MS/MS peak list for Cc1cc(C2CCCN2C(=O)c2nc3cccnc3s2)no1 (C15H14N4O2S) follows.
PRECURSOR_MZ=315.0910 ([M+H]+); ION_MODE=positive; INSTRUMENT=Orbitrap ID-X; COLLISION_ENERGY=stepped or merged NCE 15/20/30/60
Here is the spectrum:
>30%: 153.0118	181.0067	232.0540 [C11H10N3OS+]	315.0911 [C15H15N4O2S+]
5-30%: 43.0180	70.0651 [C4H8N+]	93.0573 [C6H7N+]	94.0652 [C6H8N+]	135.0012 [C6H3N2S+]	136.0757 [C8H10NO+]	137.0709 [C7H9N2O+]	179.0816 [C9H11N2O2+]
<5%: 67.0542	68.0495 [C4H6N+]	91.0543	96.0444 [C5H6NO+]	106.0652 [C7H8N+]	107.9904	108.0808 [C7H10N+]	137.0169 [C6H5N2S+]
